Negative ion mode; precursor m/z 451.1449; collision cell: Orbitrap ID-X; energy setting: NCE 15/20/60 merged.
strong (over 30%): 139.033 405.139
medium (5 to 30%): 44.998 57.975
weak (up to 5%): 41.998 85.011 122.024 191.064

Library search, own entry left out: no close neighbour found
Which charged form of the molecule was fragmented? [M+HCOO]-
What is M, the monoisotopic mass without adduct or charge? 406.1463
Candidate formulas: C20H16F2N8 (+0.2 ppm), C22H22N4O2S (+0.9 ppm), C18H31Cl2F3S (-2.1 ppm), C20H27N2O3PS (-3.2 ppm), C17H28ClF4O2P (+3.8 ppm); 79 CHNOPSFCl formulas within 5 ppm
Molecular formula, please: C22H22N4O2S
Interpreted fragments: 405.139 C22H21N4O2S-
Substance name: 5-{[(4,6-dimethylpyrimidin-2-yl)sulfanyl]methyl}-N-[2-(1H-indol-3-yl)ethyl]furan-2-carboxamide
Putative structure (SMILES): c1cccc2c(CCNC(=O)c3ccc(CSc4nc(C)cc(C)n4)o3)c[nH]c12
